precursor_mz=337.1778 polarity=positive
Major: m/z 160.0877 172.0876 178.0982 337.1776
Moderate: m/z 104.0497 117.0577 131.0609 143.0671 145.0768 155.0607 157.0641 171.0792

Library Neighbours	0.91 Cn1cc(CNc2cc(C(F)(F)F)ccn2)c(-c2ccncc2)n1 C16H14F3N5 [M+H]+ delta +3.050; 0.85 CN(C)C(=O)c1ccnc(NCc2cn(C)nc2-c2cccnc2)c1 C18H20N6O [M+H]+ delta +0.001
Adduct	[M+H]+
Candidate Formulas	C18H20N6O (+2.0 ppm), C17H25ClN4O (-3.5 ppm), C13H20F4N6 (+5.8 ppm); 41 CHNOPSFCl formulas within 10 ppm
Formula	C18H20N6O
Fragments	178.0982 C9H12N3O+; 172.0876 C10H10N3+; 160.0877 C9H10N3+
Smiles	CN(C)C(=O)c1ccnc(NCc2cn(C)nc2-c2ccncc2)c1
Instrument	Bruker timsTOF Pro 2
Collision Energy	stepped 20/40/60 eV
Ccs	174.1
